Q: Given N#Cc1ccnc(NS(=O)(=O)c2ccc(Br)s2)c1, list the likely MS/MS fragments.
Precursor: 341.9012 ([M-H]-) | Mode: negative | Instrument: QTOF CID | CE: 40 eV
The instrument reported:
- s 30-100%: 198.016	197.007	78.919 [Br-]
- m 5-30%: 277.941	261.973	171.002	166.039	164.027	139.029	116.027 [C6H2N3-]	94.985	94.983	80.979
- w 0-5%: 341.899	186.998	170.037	115.031
Ion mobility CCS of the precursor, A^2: 161.5
